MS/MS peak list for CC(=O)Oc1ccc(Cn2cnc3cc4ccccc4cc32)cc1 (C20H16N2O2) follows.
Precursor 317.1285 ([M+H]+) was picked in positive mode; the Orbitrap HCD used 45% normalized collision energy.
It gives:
over 30%: 149.0593 / 121.0644. 5 to 30%: 168.0679.
